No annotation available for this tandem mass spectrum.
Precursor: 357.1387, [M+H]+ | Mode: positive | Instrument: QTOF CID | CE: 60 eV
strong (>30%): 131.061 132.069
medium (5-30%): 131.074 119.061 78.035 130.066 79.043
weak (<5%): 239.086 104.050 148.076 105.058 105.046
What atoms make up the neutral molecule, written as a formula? C18H20N4O2S
Structure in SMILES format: CN(C)S(=O)(=O)c1ccc2c(c1)N(Cc1cnc3ccccn13)CC2
